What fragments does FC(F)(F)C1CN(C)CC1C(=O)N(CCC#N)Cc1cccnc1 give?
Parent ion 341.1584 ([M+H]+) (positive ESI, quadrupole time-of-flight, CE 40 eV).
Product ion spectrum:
**>30%** 152.0689
**5-30%** 92.0501 / 137.0215 / 180.0639
**<5%** 94.0658 / 103.0361 / 109.0266 / 112.0564 / 150.0534 / 162.1032 / 248.1011
